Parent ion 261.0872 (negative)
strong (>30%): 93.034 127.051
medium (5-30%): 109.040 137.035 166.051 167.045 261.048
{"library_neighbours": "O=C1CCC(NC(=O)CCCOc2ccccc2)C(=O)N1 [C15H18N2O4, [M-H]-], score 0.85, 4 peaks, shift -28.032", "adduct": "[M-H]-", "candidate_formulas": "C9H18F3O3P (-0.3 ppm), C7H15N6O3P (+0.6 ppm), C14H15FN2S (+1.8 ppm), C11H16F2N2OS (-2.5 ppm), C13H14N2O4 (-3.4 ppm); 10 CHNOPSFCl formulas within 5 ppm", "formula": "C13H14N2O4", "fragments": "167.045 C7H7N2O3-; 137.035 C6H5N2O2-; 127.051 C5H7N2O2-; 109.040 C5H5N2O-; 93.034 C6H5O-", "smiles": "c1ccc(OCC(=O)NC2CCC(=O)NC2=O)cc1", "instrument": "Orbitrap ID-X", "collision_energy": "NCE 30"}
